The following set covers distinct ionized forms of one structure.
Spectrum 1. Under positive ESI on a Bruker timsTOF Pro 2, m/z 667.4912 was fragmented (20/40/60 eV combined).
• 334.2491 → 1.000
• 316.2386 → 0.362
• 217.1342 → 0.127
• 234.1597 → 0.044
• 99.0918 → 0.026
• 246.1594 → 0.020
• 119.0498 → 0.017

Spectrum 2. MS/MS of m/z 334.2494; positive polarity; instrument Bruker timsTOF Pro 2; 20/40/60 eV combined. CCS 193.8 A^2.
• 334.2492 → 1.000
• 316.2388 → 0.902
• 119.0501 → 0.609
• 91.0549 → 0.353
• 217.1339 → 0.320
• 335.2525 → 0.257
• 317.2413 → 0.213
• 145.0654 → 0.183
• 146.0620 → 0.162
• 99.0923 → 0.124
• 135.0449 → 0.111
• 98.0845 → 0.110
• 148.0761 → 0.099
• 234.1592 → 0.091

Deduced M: 333.2420 from 667.4912 as [2M+H]+; 333.2421 from 334.2494 as [M+H]+.
FORMULA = C19H31N3O2
FRAGMENTS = from the [2M+H]+ precursor, 334.2491 C19H32N3O2+, 316.2386 C19H30N3O+, 234.1597 C13H20N3O+, 217.1342 C13H17N2O+
SMILES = CC(C)C(C)(O)CNC(=O)c1cccc(CN2CCN(C)CC2)c1
